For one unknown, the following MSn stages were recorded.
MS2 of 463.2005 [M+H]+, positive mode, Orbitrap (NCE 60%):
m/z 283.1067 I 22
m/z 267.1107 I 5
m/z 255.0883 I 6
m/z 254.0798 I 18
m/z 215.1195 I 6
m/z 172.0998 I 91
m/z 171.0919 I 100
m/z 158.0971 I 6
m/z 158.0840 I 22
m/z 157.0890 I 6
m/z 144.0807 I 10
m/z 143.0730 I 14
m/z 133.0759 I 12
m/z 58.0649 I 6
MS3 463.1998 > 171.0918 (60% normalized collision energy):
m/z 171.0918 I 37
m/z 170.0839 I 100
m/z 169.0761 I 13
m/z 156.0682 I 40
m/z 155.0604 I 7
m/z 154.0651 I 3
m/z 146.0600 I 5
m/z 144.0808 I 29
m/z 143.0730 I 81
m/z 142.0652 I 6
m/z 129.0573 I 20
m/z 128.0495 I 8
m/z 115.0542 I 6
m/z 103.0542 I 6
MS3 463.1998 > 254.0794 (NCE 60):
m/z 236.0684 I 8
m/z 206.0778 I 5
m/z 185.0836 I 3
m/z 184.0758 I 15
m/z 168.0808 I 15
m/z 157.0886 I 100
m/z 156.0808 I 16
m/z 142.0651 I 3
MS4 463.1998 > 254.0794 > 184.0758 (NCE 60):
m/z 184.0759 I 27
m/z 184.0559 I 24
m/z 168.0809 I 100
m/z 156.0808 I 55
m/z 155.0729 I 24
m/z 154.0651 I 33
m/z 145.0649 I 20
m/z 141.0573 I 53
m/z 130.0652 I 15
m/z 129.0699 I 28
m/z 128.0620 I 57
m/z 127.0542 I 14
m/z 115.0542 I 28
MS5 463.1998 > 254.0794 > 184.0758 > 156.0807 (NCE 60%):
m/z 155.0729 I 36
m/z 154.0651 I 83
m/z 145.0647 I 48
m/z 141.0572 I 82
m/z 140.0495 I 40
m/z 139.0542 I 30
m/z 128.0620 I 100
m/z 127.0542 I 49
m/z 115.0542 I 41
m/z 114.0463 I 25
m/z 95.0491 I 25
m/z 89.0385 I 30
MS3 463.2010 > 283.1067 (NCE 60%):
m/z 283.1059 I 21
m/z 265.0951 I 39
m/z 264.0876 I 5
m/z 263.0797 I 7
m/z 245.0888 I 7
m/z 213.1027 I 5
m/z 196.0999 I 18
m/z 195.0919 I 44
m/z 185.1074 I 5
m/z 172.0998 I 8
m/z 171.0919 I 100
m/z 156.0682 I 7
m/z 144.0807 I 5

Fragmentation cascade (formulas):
C25H27F4N2O2+ -(C14H16F4O2)-> C11H11N2+
formula: C25H26F4N2O2
smiles: Cc1ccc2c(NCC(O)(CC(C)(C)c3cc(F)cc4c3OCC4)C(F)(F)F)cccc2n1
name: Mapracorat
